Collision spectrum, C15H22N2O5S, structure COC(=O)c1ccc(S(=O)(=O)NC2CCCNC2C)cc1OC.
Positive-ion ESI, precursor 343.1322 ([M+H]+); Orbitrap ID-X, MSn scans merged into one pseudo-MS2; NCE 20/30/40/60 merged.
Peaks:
1) picco 42.0339: 4 <C2H4N+>
2) picco 56.0494: 8 <C3H6N+>
3) picco 68.0494: 4 <C4H6N+>
4) picco 70.0650: 27 <C4H8N+>
5) picco 82.0652: 11 <C5H8N+>
6) picco 83.0729: 6 <C5H9N+>
7) picco 98.0962: 100 <C6H12N+>
8) picco 343.1320: 13 <C15H23N2O5S+>
